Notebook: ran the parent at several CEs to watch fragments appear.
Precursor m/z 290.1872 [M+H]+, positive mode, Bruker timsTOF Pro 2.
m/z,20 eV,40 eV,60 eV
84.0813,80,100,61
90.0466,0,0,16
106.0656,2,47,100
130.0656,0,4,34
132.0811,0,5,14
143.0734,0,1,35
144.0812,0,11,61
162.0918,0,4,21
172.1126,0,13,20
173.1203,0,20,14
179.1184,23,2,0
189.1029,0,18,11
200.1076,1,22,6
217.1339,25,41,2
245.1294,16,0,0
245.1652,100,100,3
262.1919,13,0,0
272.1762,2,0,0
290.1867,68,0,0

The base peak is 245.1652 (C15H21N2O+) when the collision energy is low and 106.0656 (C7H8N+) when it is high.
FORMULA	C16H23N3O2
SMILES	CCNC(=O)Cc1ccc(NC2CCCCNC2=O)cc1
